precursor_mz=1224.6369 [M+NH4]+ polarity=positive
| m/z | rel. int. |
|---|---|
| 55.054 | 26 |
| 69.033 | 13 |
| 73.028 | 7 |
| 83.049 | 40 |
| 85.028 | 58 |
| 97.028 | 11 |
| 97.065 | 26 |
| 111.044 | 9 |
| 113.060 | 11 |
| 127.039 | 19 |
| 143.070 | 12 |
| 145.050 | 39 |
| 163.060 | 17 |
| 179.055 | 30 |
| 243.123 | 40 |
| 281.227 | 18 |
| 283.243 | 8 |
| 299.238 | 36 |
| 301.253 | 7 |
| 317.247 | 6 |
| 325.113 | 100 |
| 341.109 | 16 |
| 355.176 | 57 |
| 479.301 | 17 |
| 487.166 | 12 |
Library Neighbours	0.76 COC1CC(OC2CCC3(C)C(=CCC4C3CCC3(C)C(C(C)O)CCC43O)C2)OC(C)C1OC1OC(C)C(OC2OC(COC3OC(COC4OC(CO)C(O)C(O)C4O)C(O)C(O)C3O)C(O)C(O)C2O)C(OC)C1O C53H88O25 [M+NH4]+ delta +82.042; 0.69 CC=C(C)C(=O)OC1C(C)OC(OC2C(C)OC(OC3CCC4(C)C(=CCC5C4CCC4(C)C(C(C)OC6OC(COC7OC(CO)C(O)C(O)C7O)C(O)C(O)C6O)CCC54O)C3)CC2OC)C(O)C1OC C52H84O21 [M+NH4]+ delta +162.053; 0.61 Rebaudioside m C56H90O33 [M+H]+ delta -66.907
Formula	C58H94O26
Class	Lipids and lipid-like molecules > Steroids and steroid derivatives > Steroidal glycosides
Np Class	Terpenoids > Steroids
Smiles	CC=C(C)C(=O)OC1C(C)OC(OC2C(C)OC(OC3CCC4(C)C(=CCC5C4CCC4(C)C(C(C)OC6OC(COC7OC(COC8OC(CO)C(O)C(O)C8O)C(O)C(O)C7O)C(O)C(O)C6O)CCC54O)C3)CC2OC)C(O)C1OC
Name	Hoodigoside L
Main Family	Apocynaceae
Instrument	Orbitrap ID-X, MSn scans merged into one pseudo-MS2
Collision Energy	NCE 15/20/40/60 merged
